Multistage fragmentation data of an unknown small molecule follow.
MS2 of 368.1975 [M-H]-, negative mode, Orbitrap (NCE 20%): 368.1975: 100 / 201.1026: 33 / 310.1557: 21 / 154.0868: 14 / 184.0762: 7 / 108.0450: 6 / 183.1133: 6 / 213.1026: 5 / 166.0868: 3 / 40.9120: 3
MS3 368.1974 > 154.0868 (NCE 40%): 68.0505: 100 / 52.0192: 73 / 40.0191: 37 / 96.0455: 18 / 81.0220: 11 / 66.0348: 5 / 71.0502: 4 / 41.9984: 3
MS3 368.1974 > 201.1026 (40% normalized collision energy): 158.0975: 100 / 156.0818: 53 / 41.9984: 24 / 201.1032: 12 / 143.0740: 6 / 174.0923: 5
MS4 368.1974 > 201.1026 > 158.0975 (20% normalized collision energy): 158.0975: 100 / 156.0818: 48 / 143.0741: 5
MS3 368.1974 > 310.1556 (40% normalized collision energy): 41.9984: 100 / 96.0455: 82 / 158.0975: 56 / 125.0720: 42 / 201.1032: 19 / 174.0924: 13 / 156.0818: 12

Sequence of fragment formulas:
C21H26N3O3- -(C13H14N2O)-> C8H12NO2-
C21H26N3O3- -(C9H13NO2)-> C12H13N2O- -(CHNO)-> C11H12N-
C21H26N3O3- -(C3H6O)-> C18H20N3O2-
- Proposed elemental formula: C21H27N3O3
- Write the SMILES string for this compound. CCc1cccc2c(CC(=O)N3CCC4(CC3)NC(=O)C(CC)O4)c[nH]c12
